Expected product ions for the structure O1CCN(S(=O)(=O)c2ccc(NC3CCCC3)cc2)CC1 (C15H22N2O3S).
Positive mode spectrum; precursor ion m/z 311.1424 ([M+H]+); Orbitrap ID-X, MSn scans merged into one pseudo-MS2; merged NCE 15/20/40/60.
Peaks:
+++ (above 30% of base peak): 160.1120	224.0741	92.0494	176.1070	108.0443	65.0385
++ (5-30%): 80.0494	69.0698
